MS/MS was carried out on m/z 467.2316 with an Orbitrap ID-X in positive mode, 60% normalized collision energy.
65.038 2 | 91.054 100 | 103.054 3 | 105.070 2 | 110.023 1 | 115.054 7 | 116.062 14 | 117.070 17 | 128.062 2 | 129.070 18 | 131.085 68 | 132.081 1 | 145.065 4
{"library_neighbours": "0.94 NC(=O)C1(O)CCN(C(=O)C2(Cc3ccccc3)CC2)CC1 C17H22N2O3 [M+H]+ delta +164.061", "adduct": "[M+H]+", "neutral_mass": "466.2256", "formula": "C30H30N2O3", "smiles": "O=C1C2C3C=CC(C2C(=O)N1Cc1ccccc1)C1C(C(=O)N(C)C2CC(c4ccccc4)C2)C31"}
